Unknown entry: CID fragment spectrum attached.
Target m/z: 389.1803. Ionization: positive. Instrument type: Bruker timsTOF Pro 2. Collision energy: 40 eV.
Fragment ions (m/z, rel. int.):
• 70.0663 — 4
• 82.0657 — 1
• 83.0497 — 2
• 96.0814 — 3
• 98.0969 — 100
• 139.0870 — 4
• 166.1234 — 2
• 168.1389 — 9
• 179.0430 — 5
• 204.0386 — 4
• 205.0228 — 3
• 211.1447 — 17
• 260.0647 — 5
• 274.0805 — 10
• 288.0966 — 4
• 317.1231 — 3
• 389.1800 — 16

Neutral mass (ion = [M+H]+): 389.1803 - 1.0073 = 388.1730 Da.
Entry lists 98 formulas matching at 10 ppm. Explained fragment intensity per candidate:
C12H21FN10O4 -0.3 ppm, 100%
C13H25N8O4P -1.6 ppm, 100%
C17H23F3N4O3 +2.1 ppm, 100%
C15H20N10O3 +2.7 ppm, 100%
C15H28N6O2S2 +3.9 ppm, 100%
Fragments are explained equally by C17H23F3N4O3 and C15H20N10O3; identified formula C17H23F3N4O3 (+2.1 ppm, RDBE 7).
Which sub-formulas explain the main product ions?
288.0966 C12H13F3N3O2+, loss of C5H11NO
274.0805 C11H11F3N3O2+, loss of C6H13NO
260.0647 C10H9F3N3O2+, loss of C7H15NO
179.0430 C6H6F3N2O+, loss of C11H18N2O2
168.1389 C10H18NO+, loss of C7H6F3N3O2
98.0969 C6H12N+, loss of C11H12F3N3O3
70.0663 C4H8N+, loss of C13H16F3N3O3
These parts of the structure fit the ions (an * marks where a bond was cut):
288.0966 *CCC(CC*)NC(=O)c1ccc(OCC(F)(F)F)nn1
179.0430 *c1ccc(OCC(F)(F)F)nn1
168.1389 *C1CCN(CC2CCOC2)CC1
98.0969 *CN1CCC(*)CC1
Spectrum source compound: O=C(NC1CCN(CC2CCOC2)CC1)c1ccc(OCC(F)(F)F)nn1, C17H23F3N4O3.
